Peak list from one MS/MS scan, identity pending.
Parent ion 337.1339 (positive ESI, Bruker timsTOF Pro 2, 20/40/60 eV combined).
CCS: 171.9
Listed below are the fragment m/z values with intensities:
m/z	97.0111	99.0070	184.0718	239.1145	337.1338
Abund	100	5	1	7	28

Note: [M+H]+ assumed; M = 337.1339 - 1.0073 = 336.1266 Da.
Formula: C15H20N4O3S, +3.0 ppm, RDBE 8 (one of 63 candidates at 10 ppm).
Sub-formulas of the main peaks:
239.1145 C10H15N4O3+, loss of C5H6S
97.0111 C5H5S+, loss of C10H16N4O3
Candidate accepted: O=C(CN1C(=O)CNC1=O)N1CCCN(Cc2cccs2)CC1, C15H20N4O3S.
